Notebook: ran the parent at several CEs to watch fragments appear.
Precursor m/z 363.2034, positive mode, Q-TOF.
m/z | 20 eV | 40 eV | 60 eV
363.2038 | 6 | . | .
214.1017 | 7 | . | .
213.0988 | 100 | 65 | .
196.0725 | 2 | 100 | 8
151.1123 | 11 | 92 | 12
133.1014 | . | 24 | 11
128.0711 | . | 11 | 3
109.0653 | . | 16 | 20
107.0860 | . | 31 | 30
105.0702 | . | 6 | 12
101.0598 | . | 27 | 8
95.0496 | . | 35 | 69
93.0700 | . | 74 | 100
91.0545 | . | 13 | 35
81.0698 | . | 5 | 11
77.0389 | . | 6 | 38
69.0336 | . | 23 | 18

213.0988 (C8H13N4O3+) is most intense at low collision energy but is overtaken by 93.0700 (C7H9+) at high collision energy.
Precursor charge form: [M+H]+
Write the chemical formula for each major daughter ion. 213.0988 C8H13N4O3+, 196.0725 C8H10N3O3+, 151.1123 C10H15O+, 133.1014 C10H13+, 109.0653 C7H9O+, 107.0860 C8H11+, 105.0702 C8H9+, 101.0598 C5H9O2+
Proposed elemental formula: C18H26N4O4
Proposed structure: COC1COCC1n1cc(C(=O)NC23CC4CC(CC(O)(C4)C2)C3)nn1
What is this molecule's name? N-(3-hydroxyadamantan-1-yl)-1-[(3R,4S)-4-methoxyoxolan-3-yl]-1H-1,2,3-triazole-4-carboxamide
